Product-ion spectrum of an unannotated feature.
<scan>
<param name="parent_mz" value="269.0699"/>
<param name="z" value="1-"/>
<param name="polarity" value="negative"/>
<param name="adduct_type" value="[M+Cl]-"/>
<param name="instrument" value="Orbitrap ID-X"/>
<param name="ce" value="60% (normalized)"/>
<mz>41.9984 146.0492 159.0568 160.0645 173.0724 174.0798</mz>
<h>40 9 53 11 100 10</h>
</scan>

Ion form [M+Cl]-; neutral M computed as 269.0699 - 34.9694 = 234.1005.
Candidates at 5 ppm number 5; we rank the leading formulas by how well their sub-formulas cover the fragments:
C12H14N2O3 +0.2 ppm, 100%
C7H15ClN6O +3.9 ppm, 100%
C6H15N6O2P +4.6 ppm, 100%
C9H15FN2O4 -4.6 ppm, 67%
C10H16F2N2S +1.2 ppm, 0%
Tie-break: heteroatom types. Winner C12H14N2O3 (+0.2 ppm, RDBE 7); runner-up C7H15ClN6O needs more element kinds.
Major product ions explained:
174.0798 C10H10N2O-, loss of C2H4ClO2
173.0724 C10H9N2O-, loss of C2H5ClO2
160.0645 C9H8N2O-, loss of C3H6ClO2
159.0568 C9H7N2O-, loss of C3H7ClO2
146.0492 C8H6N2O-, loss of C4H8ClO2
Annotation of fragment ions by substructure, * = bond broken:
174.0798 *Cc1c(C)nc2onc(C)c2c1C
173.0724 *Cc1c(C)nc2onc(C)c2c1C
160.0645 *c1c(C)nc2onc(C)c2c1C
159.0568 *c1c(C)nc2onc(C)c2c1C
We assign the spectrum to 3-{trimethyl-[1,2]oxazolo[5,4-b]pyridin-5-yl}propanoic acid, formula C12H14N2O3, SMILES Cc1nc2onc(C)c2c(C)c1CCC(=O)O.
